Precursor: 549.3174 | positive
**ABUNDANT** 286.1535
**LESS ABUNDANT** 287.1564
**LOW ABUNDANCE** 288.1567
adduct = [2M+Na]+
formula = C14H21N3O2
fragments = 286.1535 C14H21N3NaO2+
instrument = Bruker timsTOF Pro 2
collision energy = stepped 20/40/60 eV
ccs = 244.4
